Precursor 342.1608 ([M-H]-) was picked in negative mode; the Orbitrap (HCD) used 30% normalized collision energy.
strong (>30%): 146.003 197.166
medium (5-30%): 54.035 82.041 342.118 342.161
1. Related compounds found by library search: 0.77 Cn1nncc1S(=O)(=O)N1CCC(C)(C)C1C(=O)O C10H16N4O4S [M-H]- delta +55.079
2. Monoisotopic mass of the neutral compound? 343.1678
3. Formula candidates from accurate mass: C14H31ClNO4P (+0.4 ppm), C14H25N5O3S (+0.8 ppm), C12H30N3O4PS (-4.0 ppm), C13H29NO7S (+4.7 ppm); 22 CHNOPSFCl formulas within 5 ppm
4. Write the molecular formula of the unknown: C14H25N5O3S
5. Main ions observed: 197.166 C11H21N2O-, 146.003 C3H4N3O2S-, 82.041 C3H4N3-, 54.035 C3H4N-
6. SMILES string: Cn1nncc1S(=O)(=O)N1CCCC(CNC(=O)C(C)(C)C)C1
